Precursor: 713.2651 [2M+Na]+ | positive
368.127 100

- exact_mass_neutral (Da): 345.1376
- Best-fit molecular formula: C19H20FNO4
- Main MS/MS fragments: 368.127 C19H20FNNaO4+
- Which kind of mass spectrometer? Bruker timsTOF Pro 2
- Energy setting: 40 eV
- CCS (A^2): 261.4
